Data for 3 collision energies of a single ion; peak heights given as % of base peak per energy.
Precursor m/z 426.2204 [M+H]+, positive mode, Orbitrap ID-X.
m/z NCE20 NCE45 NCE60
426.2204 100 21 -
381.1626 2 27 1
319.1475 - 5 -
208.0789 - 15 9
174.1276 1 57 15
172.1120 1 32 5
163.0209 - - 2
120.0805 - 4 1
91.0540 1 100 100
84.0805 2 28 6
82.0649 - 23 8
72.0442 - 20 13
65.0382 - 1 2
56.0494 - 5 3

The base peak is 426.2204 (C24H32N3O2S+) when the collision energy is low and 91.0540 (C7H7+) when it is high.
FORMULA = C24H31N3O2S
SMILES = CN(C)C(=O)c1cc2c(s1)CCC(C(=O)NC1CCN(Cc3ccccc3)CC1)C2
NAME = N5-(1-BENZYLPIPERIDIN-4-YL)-N2,N2-DIMETHYL-4,5,6,7-TETRAHYDRO-1-BENZOTHIOPHENE-2,5-DICARBOXAMIDE
